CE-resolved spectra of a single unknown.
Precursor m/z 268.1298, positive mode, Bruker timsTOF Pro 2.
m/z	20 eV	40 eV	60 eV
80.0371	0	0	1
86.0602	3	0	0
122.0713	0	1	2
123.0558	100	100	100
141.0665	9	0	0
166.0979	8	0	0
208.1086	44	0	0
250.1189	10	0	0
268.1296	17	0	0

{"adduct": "[M+H]+", "fragments": "250.1189 C12H16N3O3+, 208.1086 C10H14N3O2+, 123.0558 C6H7N2O+", "formula": "C12H17N3O4", "smiles": "Cc1cc(C(=O)N2CCOCC2CC(=O)O)nn1C"}
